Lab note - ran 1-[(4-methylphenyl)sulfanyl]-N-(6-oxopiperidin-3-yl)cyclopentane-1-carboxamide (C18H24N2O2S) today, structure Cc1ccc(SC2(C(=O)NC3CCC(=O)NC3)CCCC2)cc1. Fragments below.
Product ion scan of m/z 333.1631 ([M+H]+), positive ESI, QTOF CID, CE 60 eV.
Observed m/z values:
strong (>30%): 123.0268 [C7H7S+] 137.0427 [C8H9S+]
medium (5-30%): 67.0550 [C5H7+] 77.0395 [C6H5+] 79.0552 [C6H7+] 91.0550 [C7H7+] 95.0501 [C6H7O+] 98.0605 [C5H8NO+] 99.0271 [C5H7S+] 105.0707 125.0425 [C7H9S+] 142.0777 143.0857 149.0425 [C9H9S+] 165.0783 [C9H11NO2+]
weak (<5%): 134.0190 [C8H6S+]
